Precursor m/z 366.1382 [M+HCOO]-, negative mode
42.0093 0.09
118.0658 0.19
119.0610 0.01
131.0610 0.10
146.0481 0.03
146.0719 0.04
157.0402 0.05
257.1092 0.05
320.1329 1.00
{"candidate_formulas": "C15H17F2N5O (-0.4 ppm), C7H19ClF3N9 (-1.3 ppm), C14H21F2NO5 (+3.8 ppm), C12H18F3N5O2 (-3.9 ppm); 15 CHNOPSFCl formulas within 5 ppm", "formula": "C15H17F2N5O", "fragments": "320.1329 C15H16F2N5O-, 118.0658 C8H8N-", "smiles": "O=C(Nc1cccc(Cc2nn[nH]n2)c1)C1CCCC(F)(F)C1", "instrument": "Orbitrap ID-X", "collision_energy": "merged NCE 15/20/60"}
